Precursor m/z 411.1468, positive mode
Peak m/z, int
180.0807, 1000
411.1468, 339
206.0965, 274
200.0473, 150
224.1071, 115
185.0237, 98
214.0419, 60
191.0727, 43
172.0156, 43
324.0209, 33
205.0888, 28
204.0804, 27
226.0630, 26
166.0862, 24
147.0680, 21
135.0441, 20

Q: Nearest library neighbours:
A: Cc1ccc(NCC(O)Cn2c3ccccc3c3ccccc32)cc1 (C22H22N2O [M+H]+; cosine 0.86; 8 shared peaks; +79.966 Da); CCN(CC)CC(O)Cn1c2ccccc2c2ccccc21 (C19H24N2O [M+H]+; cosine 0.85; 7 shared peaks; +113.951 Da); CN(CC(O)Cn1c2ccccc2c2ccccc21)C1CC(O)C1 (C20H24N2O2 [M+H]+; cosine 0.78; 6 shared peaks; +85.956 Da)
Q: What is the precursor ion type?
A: [M+H]+
Q: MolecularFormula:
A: C23H23ClN2O3
Q: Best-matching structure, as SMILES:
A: c1(Cl)cc(OC)c(NCC(O)Cn2c3ccccc3c3ccccc32)cc1OC
Q: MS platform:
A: Orbitrap ID-X
Q: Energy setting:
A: stepped or merged NCE 20/30/60
